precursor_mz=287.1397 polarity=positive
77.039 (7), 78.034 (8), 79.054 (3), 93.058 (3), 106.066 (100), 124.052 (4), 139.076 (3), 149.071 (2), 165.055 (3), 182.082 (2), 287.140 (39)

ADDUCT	[M+H]+
CANDIDATE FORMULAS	C16H18N2O3 (+2.4 ppm), C11H24FO5P (-7.4 ppm), C12H24ClFO4 (-8.0 ppm), C13H22N2O3S (-9.4 ppm); 30 CHNOPSFCl formulas within 10 ppm
FORMULA	C16H18N2O3
PRECURSOR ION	C16H19N2O3+
DIAGNOSTIC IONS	77.039 = phenyl
SMILES	COc1ccc(C(=O)NCCc2cccnc2)cc1OC
NAME	3,4-dimethoxy-N-[2-(pyridin-3-yl)ethyl]benzamide
INSTRUMENT	Bruker timsTOF Pro 2
COLLISION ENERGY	stepped 20/40/60 eV
CCS	172.7
